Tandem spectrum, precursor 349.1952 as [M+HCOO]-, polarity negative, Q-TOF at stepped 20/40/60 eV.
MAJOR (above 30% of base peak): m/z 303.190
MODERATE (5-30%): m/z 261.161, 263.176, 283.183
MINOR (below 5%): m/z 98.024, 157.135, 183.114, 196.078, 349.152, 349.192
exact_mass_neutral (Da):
304.1962
Identify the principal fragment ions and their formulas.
303.190 C15H25F2N2O2-; 283.183 C15H24FN2O2-; 263.176 C15H23N2O2-; 183.114 C9H15N2O2-
Composition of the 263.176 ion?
C15H23N2O2-
Neutral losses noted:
CH2O2 (formic acid from the adduct) to 303.190
Suggest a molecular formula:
C15H26F2N2O2
rdbe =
3
Compound:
4,4-difluoro-N-[1-hydroxy-3-(piperidin-1-yl)propan-2-yl]cyclohexane-1-carboxamide
Give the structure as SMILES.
O=C(NC(CO)CN1CCCCC1)C1CCC(F)(F)CC1
